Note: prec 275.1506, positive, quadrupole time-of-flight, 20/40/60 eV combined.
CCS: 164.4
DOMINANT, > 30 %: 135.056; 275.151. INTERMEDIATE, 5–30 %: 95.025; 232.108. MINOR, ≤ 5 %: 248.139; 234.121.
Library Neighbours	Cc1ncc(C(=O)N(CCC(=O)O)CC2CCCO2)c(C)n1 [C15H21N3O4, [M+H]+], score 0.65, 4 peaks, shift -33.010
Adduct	[M+H-CH3OH]+
Formula	C15H22N4O3
Smiles	CNC(=O)C1(COC)CCCN1C(=O)c1cnn(C2CC2)c1
